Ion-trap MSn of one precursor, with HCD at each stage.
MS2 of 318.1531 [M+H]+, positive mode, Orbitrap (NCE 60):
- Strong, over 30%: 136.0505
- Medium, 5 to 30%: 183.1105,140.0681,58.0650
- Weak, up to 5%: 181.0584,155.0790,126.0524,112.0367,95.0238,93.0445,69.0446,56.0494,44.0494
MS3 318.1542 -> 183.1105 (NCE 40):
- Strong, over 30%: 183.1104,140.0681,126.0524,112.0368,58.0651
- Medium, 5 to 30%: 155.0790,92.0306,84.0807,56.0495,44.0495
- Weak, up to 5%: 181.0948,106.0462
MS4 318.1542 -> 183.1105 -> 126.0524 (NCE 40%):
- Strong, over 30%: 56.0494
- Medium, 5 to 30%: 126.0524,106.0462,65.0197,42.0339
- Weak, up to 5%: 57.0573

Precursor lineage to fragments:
C13H19F3N5O+ -(C6H5N3O)-> C7H14F3N2+ -(C3H7N)-> C4H7F3N+
formula	C13H18F3N5O
smiles	O=C(Nc1ccnc(C)n1)N1CCCN(CC(F)(F)F)CC1
